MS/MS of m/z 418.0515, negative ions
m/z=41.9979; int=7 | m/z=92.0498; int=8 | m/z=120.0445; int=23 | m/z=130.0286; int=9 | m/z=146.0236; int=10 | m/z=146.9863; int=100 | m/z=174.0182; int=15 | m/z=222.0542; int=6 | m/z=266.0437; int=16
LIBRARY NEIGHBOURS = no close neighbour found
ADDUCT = [M-H]-
NEUTRAL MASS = 419.0592
FORMULA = C18H11F6NO4
FRAGMENTS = 41.9979 CNO-
DIAGNOSTIC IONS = 41.9979 = cyanate
NAME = 4-(1,1,2,3,3,3-hexafluoropropoxy)-N-(1-oxo-1,3-dihydro-2-benzofuran-5-yl)benzamide
SMILES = O=C(Nc1ccc2c(c1)COC2=O)c1ccc(OC(F)(F)C(F)C(F)(F)F)cc1
INSTRUMENT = Orbitrap ID-X
COLLISION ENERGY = NCE 60%
